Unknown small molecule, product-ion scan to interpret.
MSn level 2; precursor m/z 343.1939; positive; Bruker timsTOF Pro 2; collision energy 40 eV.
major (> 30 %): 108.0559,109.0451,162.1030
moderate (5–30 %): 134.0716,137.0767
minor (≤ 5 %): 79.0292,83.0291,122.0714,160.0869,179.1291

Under [M+H]+, neutral M equals 343.1939 - 1.0073 = 342.1866 Da.
Note: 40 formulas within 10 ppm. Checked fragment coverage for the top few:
C16H24F2N4O2 -0.3 ppm, 100%
C17H28FN2O2P -1.8 ppm, 100%
C18H28ClFN2O -2.3 ppm, 100%
C19H23FN4O +3.0 ppm, 100%
C12H20F2N10 +7.5 ppm, 100%
Fragment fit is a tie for C19H23FN4O and C12H20F2N10. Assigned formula C19H23FN4O (+3.0 ppm, RDBE 10).
Observed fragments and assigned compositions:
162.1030 C9H12N3+, loss of C10H12FNO
137.0767 C9H10F+, loss of C10H14N4O
134.0716 C7H8N3+, loss of C12H16FNO
109.0451 C7H6F+, loss of C12H18N4O; fluorobenzyl
108.0559 C5H6N3+, loss of C14H18FNO
Candidate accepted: CC(Cc1ccccc1F)C(=O)NC1CCN(c2ncccn2)CC1, C19H23FN4O.
